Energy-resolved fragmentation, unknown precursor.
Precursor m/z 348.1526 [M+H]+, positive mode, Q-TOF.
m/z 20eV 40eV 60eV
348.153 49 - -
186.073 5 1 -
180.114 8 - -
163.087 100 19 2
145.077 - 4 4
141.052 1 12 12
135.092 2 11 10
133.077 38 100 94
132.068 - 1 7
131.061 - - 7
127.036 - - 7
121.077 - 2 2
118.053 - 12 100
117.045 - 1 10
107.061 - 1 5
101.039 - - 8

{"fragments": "163.087 C9H11N2O+, 141.052 C8H7F2+", "formula": "C18H19F2N3O2", "smiles": "O=C(CCc1cccc(F)c1F)NC1(c2ncccn2)CCOCC1"}
